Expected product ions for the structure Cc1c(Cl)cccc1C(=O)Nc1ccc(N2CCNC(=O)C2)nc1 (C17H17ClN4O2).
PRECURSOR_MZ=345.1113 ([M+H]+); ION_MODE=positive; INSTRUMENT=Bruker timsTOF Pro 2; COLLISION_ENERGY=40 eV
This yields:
abundant, 30-100%: 288.090 [C15H15ClN3O+]
less abundant, 5-30%: 135.080 137.072 153.011 [C8H6ClO+] 162.067 [C8H8N3O+] 262.075 [C13H13ClN3O+] 274.075 [C14H13ClN3O+] 286.075 [C15H13ClN3O+] 317.117 [C16H18ClN4O+]
low abundance, 0-5%: 107.061 125.017 [C7H6Cl+] 135.056 [C7H7N2O+] 160.052 245.048 [C13H10ClN2O+]
Ion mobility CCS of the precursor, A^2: 191.6
